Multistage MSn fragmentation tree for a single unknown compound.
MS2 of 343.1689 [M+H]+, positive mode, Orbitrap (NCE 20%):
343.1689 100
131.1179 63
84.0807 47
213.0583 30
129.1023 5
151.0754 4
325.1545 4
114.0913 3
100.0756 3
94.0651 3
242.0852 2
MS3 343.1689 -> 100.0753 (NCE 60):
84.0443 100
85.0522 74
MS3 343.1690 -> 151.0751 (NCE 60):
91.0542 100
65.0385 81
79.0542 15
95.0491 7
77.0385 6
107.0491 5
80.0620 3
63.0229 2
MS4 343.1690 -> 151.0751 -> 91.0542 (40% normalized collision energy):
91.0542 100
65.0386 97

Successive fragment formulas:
C16H27N2O4S+ -(C11H17NO3S)-> C5H10NO+
Chemical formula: C16H26N2O4S. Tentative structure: COc1cc(C(C)NCC2(O)CCN(C)C2)ccc1S(C)(=O)=O.
